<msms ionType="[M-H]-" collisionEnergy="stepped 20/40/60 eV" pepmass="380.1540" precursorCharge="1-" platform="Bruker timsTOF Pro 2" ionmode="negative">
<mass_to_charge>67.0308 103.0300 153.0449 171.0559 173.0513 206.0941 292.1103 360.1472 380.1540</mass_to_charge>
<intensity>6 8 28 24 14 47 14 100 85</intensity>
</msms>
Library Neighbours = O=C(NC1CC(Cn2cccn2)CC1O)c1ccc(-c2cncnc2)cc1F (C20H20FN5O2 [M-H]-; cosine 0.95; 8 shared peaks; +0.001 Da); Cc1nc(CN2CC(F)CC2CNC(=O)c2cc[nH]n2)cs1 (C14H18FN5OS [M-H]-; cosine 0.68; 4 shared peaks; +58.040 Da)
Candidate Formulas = C11H22F2N9O2P (+2.8 ppm), C20H20FN5O2 (+3.1 ppm), C18H28N3O2PS (-7.1 ppm), C23H27NS2 (+7.3 ppm); 78 CHNOPSFCl formulas within 10 ppm
Formula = C20H20FN5O2
Fragments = 360.1472 C20H18N5O2-, 292.1103 C17H14N3O2-, 206.0941 C10H12N3O2-, 173.0513 C10H6FN2-, 171.0559 C10H7N2O-, 153.0449 C10H5N2-
Smiles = O=C(NC1CC(Cn2ccnc2)CC1O)c1ccc(-c2cncnc2)cc1F
